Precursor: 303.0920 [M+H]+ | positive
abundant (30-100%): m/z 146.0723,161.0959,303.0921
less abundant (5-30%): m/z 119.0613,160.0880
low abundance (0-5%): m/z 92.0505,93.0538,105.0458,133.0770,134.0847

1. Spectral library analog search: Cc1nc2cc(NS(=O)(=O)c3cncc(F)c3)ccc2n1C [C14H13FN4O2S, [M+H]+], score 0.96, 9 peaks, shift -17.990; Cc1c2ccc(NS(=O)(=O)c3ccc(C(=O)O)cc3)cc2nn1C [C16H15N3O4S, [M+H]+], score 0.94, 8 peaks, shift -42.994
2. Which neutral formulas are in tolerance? C10H17ClF2N2O4 (+0.8 ppm), C14H14N4O2S (+3.2 ppm), C9H14F4N4OS (+7.5 ppm), C13H18O6S (+7.7 ppm), C11H18N4O2S2 (-7.9 ppm); 53 CHNOPSFCl formulas within 10 ppm
3. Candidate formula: C14H14N4O2S
4. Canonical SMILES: Cc1nc2cc(NS(=O)(=O)c3cccnc3)ccc2n1C
5. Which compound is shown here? N-(1,2-dimethyl-1H-1,3-benzodiazol-5-yl)pyridine-3-sulfonamide
6. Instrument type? Bruker timsTOF Pro 2
7. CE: 20/40/60 eV combined
8. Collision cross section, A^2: 173.5
